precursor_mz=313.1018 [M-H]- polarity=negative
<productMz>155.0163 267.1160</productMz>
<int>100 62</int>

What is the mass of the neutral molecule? 314.1089. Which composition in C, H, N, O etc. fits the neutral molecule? C17H18N2O2S. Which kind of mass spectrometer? Orbitrap ID-X. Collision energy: 20% (normalized).
